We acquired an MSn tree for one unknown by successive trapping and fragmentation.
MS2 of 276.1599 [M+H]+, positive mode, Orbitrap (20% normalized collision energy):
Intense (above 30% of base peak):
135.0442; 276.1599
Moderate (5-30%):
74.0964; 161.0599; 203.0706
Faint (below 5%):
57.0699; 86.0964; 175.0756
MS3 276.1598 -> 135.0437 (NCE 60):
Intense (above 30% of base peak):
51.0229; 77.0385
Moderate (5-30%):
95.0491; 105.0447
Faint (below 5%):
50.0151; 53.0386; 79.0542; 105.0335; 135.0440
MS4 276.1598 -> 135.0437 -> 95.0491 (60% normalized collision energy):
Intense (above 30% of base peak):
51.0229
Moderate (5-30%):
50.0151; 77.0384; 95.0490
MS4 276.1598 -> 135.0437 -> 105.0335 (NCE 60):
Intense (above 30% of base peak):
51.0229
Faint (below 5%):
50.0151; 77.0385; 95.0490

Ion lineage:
C16H22NO3+ -(C8H15NO)-> C8H7O2+ -(C2O)-> C6H7O+
C16H22NO3+ -(C8H15NO)-> C8H7O2+ -(CH2O)-> C7H5O+
1. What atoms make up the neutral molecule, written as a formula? C16H21NO3
2. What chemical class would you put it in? Organoheterocyclic compounds / Benzodioxoles
3. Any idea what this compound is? 4,5-Dihydropiperlonguminine
4. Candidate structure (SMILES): CC(C)CNC(=O)C=CCCc1ccc2c(c1)OCO2
5. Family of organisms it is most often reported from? Piperaceae
